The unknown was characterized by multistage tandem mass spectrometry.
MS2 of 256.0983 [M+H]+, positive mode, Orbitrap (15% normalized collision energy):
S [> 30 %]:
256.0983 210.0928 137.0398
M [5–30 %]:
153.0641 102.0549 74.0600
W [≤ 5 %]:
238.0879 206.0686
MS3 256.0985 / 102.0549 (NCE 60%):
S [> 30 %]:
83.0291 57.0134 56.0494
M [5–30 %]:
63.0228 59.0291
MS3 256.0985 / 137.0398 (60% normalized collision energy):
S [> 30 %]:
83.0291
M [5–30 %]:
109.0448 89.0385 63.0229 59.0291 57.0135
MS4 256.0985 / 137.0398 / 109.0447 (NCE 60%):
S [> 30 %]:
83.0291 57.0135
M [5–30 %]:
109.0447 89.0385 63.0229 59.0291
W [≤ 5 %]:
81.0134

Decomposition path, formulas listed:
C12H15FNO4+, minus C8H7FO2 gives C4H8NO2+
C12H15FNO4+, minus C4H9NO3 gives C8H6FO+, minus CO gives C7H6F+
Formula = C12H14FNO4
Smiles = Cc1ccc(F)c(C(=O)NCC(C)(O)C(=O)O)c1
